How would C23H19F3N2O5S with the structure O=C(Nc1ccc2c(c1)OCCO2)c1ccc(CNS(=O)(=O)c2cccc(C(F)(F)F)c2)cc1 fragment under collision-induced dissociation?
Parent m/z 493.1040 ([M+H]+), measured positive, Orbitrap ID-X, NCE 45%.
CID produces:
MAJOR (>30%) at m/z 119.049 [C8H7O+]; 132.044 [C8H6NO+]; 150.055 [C8H8NO2+]; 342.040 [C15H11F3NO3S+].
MODERATE (5-30%) at m/z 91.054 [C7H7+]; 105.033 [C7H5O+]; 118.041 [C8H6O+]; 153.055; 208.988 [C7H4F3O2S+]; 225.091; 238.086 [C15H12NO2+]; 240.102 [C15H14NO2+]; 254.081 [C13H14F2NS+]; 256.097; 268.097; 453.091 [C23H18FN2O5S+].
